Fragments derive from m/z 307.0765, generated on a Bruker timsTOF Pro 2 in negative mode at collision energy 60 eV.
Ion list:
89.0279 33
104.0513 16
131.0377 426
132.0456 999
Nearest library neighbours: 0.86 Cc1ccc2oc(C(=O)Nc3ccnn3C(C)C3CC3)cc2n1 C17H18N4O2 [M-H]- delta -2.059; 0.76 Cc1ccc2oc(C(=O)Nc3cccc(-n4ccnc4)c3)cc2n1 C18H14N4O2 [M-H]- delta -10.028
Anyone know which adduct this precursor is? [M-H]-
Neutral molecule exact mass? 308.0831
Molecular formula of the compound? C14H16N2O4S
What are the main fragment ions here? 132.0456 C8H6NO-; 131.0377 C8H5NO-; 89.0279 C6H3N-
What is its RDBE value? 8
Suggested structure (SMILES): Cc1cc(C#N)ccc1OCC(=O)NC1CCS(=O)(=O)C1
